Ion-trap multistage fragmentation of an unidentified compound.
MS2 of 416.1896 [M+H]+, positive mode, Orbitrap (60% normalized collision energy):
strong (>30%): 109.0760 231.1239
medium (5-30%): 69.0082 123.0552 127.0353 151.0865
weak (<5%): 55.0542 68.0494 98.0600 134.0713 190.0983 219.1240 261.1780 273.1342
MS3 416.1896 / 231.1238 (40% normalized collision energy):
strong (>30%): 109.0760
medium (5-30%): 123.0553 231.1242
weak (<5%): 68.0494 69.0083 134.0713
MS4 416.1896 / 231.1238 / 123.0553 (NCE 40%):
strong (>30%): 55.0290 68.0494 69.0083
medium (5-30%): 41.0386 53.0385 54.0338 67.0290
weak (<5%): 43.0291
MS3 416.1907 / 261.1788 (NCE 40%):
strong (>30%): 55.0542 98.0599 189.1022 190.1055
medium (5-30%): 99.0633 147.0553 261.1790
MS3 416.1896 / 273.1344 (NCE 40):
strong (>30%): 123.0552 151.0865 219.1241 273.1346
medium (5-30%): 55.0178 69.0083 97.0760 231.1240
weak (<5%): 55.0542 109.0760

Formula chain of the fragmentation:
C21H24F2N5O2+, minus C9H9F2NO gives C12H15N4O+, minus C6H8N2 gives C6H7N2O+
C21H24F2N5O2+, minus C7H7F2N gives C14H17N4O2+
Question: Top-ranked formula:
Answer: C21H23F2N5O2
Question: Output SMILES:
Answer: c1ccc(F)c(CNC(=O)CCc2c(C)nn(-c3nc(=O)c(C)c(C)[nH]3)c2C)c1F
